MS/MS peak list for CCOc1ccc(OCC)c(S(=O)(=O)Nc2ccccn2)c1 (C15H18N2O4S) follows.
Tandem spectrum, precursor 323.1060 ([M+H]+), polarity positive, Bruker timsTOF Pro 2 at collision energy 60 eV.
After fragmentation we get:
HIGH, 30-100%: 77.039 / 79.054 / 81.033 / 81.070 / 91.054 / 94.041 / 97.028 / 109.028 / 110.036 | MID, 5-30%: 65.039 / 94.053 / 95.060 / 108.020 / 119.049 / 125.023 / 129.000
